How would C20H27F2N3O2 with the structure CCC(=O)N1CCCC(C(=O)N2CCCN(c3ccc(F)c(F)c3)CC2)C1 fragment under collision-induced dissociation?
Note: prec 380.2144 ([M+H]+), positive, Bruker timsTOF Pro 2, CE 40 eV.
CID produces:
intense [above 30% of base peak]: 84.0817 [C5H10N+]	112.0763 [C6H10NO+]	140.1076 [C8H14NO+]	213.1205 [C11H15F2N2+]. moderate [5-30%]: 168.1026 [C9H14NO2+]	324.1886 [C17H24F2N3O+]. faint [below 5%]: 170.0781 [C9H10F2N+]	185.0892 [C9H11F2N2+]	295.1626 [C16H21F2N2O+]	362.2047 [C20H26F2N3O+]	380.2157 [C20H28F2N3O2+].
Collision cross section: 181.3
